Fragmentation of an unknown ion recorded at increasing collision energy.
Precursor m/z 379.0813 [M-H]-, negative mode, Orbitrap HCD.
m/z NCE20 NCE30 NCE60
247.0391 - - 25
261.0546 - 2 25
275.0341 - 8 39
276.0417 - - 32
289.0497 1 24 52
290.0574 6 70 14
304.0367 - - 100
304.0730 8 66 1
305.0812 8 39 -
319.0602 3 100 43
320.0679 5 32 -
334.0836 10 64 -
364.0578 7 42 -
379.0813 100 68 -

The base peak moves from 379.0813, C21H15O7-, at the lowest energy to 304.0367, C18H8O5-, at the highest.
Exercise: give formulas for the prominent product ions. 364.0578 C20H12O7-; 334.0836 C20H14O5-; 320.0679 C19H12O5-; 319.0602 C19H11O5-; 305.0812 C19H13O4-; 304.0730 C19H12O4-; 304.0367 C18H8O5-; 290.0574 C18H10O4-
What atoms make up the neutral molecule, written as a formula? C21H16O7
Which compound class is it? Lignans, neolignans and related compounds > Arylnaphthalene lignans
What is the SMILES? COc1cc2c(O)c3c(c(-c4ccc5c(c4)OCO5)c2cc1OC)C(=O)OC3
Putative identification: Diphyllin
